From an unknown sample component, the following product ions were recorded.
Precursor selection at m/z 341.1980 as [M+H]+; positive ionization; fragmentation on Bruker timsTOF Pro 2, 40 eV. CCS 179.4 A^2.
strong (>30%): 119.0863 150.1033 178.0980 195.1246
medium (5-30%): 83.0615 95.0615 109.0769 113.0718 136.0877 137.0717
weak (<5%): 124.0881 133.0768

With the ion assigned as [M+H]+, the free molecule has mass 341.1980 - 1.0073 = 340.1907.
37 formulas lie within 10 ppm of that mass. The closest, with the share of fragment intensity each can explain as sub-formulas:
C16H25FN4O3 -1.0 ppm, 100%
C19H24N4O2 +2.3 ppm, 100%
C12H21FN10O +6.9 ppm, 100%
Result: C19H24N4O2 (+2.3 ppm, RDBE 10). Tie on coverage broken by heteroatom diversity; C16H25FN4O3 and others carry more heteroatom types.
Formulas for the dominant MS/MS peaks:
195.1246 C9H15N4O+, loss of C10H10O
178.0980 C9H12N3O+, loss of C10H13NO
150.1033 C8H12N3+, loss of C11H13NO2
137.0717 C7H9N2O+, loss of C12H16N2O
136.0877 C7H10N3+, loss of C12H15NO2
119.0863 C9H11+, loss of C10H14N4O2
113.0718 C5H9N2O+, loss of C14H16N2O
95.0615 C5H7N2+, loss of C14H18N2O2
83.0615 C4H7N2+, loss of C15H18N2O2
Pieces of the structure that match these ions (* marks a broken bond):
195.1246 *NC1CCC(=O)NC1c1cncn1C
178.0980 *C1CCC(=O)NC1c1cncn1C
119.0863 *Cc1cc(C)ccc1C
113.0718 *NC1CCC(=O)NC1*
Correct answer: Cc1ccc(C)c(CC(=O)NC2CCC(=O)NC2c2cncn2C)c1 with formula C19H24N4O2
Note: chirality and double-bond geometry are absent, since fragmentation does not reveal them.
